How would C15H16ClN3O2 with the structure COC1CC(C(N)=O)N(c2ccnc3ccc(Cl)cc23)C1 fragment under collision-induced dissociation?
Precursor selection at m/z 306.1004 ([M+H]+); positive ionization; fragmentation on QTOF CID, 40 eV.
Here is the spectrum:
163.019 / 13.9%
168.069 / 3.8% C11H8N2+
169.077 / 12.7%
177.035 / 35.2%
190.029 / 8.4%
191.039 / 15.9% C10H8ClN2+
203.038 / 100.0% C11H8ClN2+
204.045 / 54.1%
220.053 / 3.6% C12H11ClNO+
231.071 / 9.9%
235.064 / 40.5% C12H12ClN2O+
261.079 / 6.0% C14H14ClN2O+
262.086 / 4.5% C14H15ClN2O+
274.075 / 3.0% C14H13ClN3O+
306.102 / 28.7% C15H17ClN3O2+
CCS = 167.0
